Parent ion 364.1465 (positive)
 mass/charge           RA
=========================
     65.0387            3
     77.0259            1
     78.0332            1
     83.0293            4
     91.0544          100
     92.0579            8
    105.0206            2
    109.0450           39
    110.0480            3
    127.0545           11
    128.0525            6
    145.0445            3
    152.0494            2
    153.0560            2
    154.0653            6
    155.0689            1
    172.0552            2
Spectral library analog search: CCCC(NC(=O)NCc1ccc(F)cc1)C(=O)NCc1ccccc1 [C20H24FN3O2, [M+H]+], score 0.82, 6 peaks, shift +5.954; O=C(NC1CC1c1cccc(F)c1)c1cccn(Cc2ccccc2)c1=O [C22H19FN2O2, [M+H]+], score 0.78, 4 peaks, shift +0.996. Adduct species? [M+H]+. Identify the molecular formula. C21H18FN3O2. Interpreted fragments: 109.0450 C7H6F+; 91.0544 C7H7+. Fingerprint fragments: 109.0450 = fluorobenzyl; 91.0544 = benzyl/tropylium. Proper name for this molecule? N5-benzyl-N5-[(2-fluorophenyl)methyl]pyridine-2,5-dicarboxamide. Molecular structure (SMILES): NC(=O)c1ccc(C(=O)N(Cc2ccccc2)Cc2ccccc2F)cn1. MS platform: Bruker timsTOF Pro 2. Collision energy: 60 eV. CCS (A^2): 187.2.
